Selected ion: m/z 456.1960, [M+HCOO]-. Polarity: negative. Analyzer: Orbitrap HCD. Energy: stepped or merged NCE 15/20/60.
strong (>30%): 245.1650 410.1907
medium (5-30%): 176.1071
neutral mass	411.1980
precursor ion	C24H30N3O4S-
fragments	410.1907 C23H28N3O2S-; 245.1650 C15H21N2O-
neutral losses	CH2O2 (formic acid from the adduct) to 410.1907
formula	C23H29N3O2S
rdbe	11
groups	amide, urea, thioether, benzene ring, piperidine
smiles	CSc1cccc(NC(=O)N2CCCC(C)(C(=O)NCc3ccc(C)cc3)C2)c1
name	3-METHYL-N3-[(4-METHYLPHENYL)METHYL]-N1-[3-(METHYLSULFANYL)PHENYL]PIPERIDINE-1,3-DICARBOXAMIDE
